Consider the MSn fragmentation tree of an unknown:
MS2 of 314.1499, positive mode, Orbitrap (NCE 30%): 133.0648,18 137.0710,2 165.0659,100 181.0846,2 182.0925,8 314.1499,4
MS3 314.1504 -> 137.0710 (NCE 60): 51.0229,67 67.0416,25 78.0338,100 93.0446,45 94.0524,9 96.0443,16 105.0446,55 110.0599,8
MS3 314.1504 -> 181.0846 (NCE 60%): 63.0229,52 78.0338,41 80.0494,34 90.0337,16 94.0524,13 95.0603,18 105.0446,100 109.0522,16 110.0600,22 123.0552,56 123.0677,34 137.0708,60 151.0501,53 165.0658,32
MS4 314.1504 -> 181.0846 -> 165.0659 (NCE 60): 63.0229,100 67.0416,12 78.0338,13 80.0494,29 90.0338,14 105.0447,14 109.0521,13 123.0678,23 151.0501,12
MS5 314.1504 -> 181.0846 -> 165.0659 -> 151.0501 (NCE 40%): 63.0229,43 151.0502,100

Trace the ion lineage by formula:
C17H20N3O3+ -(C10H11NO2)-> C7H9N2O+
C17H20N3O3+ -(C9H9O)-> C8H11N3O2+ -(H2N)-> C8H9N2O2+ -(CH2)-> C7H7N2O2+
{"adduct": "[M+H]+", "formula": "C17H19N3O3", "smiles": "COc1cc(CNC(=O)NC2c3ccccc3CC2O)ccn1"}
